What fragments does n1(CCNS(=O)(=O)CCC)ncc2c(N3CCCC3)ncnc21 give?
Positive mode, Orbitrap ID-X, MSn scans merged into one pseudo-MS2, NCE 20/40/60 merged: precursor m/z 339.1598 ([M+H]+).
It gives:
| m/z | rel. int. |
|---|---|
| 55.0542 | 4 |
| 64.0181 | 4 |
| 77.0133 | 6 |
| 104.0241 | 3 |
| 119.0350 | 6 |
| 148.0616 | 21 |
| 160.0616 | 15 |
| 190.1086 | 93 |
| 202.1086 | 58 |
| 203.1164 | 3 |
| 216.1244 | 8 |
| 339.1592 | 100 |
